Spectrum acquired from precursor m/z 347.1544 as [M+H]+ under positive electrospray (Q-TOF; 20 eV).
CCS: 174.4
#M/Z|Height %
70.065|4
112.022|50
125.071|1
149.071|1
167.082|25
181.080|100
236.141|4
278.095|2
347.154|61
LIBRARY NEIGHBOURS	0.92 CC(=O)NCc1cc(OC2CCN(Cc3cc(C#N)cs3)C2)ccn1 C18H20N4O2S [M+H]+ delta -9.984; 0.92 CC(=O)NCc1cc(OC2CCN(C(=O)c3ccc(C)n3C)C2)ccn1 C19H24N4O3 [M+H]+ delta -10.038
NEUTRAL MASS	346.1463
CANDIDATE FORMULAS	C17H22N4O2S (+2.2 ppm), C12H23ClN8S (+4.7 ppm), C10H25ClFN6O2P (+6.4 ppm), C17H19FN4O3 (+8.7 ppm), C14H18N8O3 (-8.8 ppm); 68 CHNOPSFCl formulas within 10 ppm
FORMULA	C17H22N4O2S
DIAGNOSTIC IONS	70.065 = pyrrolinium (proline/pyrrolidine immonium)
GROUPS	amide, tertiary amine, pyridine, pyrrolidine, thiazole
SMILES	CC(=O)NCc1cc(OC2CCN(Cc3cnc(C)s3)C2)ccn1
